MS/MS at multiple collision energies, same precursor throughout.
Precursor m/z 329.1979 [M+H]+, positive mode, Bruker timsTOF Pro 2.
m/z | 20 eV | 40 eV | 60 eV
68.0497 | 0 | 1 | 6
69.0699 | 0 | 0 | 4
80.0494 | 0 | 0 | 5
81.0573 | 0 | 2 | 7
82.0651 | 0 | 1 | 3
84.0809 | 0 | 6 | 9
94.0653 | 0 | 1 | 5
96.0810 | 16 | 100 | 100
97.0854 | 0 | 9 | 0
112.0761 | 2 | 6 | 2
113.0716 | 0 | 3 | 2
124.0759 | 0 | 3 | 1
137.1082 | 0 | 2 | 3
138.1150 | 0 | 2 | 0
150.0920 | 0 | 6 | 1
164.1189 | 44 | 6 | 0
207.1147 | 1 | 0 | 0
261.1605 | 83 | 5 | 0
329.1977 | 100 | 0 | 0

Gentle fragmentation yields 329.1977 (C18H25N4O2+) as the main ion, while stronger fragmentation makes 96.0810 (C6H10N+) the main ion.
Fragments: 261.1605 C15H21N2O2+; 164.1189 C9H14N3+; 96.0810 C6H10N+
Formula: C18H24N4O2
Smiles: N(CCOc1ccccc1)C(=O)CN1CCCC1Cn1cccn1
